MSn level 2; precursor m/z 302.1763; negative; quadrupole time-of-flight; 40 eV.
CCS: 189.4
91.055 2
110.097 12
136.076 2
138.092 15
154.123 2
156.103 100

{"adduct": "[M-H]-", "neutral_mass": "303.1834", "formula": "C18H25NO3", "precursor_ion": "C18H24NO3-", "fragments": "156.103 C8H14NO2-; 138.092 C8H12NO-; 110.097 C7H12N-", "smiles": "O=C(O)CCC1CCCCN1C(=O)CCCc1ccccc1"}
